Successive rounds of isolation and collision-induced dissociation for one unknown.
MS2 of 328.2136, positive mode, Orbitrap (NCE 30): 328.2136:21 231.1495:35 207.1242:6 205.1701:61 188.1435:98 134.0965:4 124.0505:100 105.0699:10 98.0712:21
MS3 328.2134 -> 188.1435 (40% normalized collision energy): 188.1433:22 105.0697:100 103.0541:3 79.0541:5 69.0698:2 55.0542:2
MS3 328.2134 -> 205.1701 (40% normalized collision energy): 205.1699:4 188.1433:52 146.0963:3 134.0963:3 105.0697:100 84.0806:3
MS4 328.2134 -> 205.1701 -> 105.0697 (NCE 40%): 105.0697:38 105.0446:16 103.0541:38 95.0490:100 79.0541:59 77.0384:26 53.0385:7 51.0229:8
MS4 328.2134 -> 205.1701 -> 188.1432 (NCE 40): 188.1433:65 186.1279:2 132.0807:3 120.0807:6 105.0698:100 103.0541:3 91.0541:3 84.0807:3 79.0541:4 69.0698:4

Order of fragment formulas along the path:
C18H26N5O+ -(C5H8N4O)-> C13H18N+
C18H26N5O+ -(C5H5N3O)-> C13H21N2+ -(C5H12N2)-> C8H9+
C18H26N5O+ -(C5H5N3O)-> C13H21N2+ -(H3N)-> C13H18N+
adduct: [M+H]+
formula: C18H25N5O
smiles: Cn1ccc(NC(=O)NC2CCN(CCc3ccccc3)CC2)n1
